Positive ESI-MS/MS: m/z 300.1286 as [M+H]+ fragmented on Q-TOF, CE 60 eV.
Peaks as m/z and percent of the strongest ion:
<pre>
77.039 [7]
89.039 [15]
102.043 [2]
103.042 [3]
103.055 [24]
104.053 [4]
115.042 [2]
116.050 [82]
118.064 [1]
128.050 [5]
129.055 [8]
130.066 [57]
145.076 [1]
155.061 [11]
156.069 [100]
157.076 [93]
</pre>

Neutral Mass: 299.1205
Precursor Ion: C15H18N5S+
Fragments: 157.076 C10H9N2+, 156.069 C10H8N2+, 89.039 C7H5+
Diagnostic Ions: 77.039 = phenyl
Formula: C15H17N5S
Rdbe: 10
Groups: aniline nitrogen; benzene ring; imidazole
Smiles: n1sc(NCc2ccccc2-c2ncc[nH]2)nc1C(C)C
Name: N-{[2-(1H-imidazol-2-yl)phenyl]methyl}-3-(propan-2-yl)-1,2,4-thiadiazol-5-amine
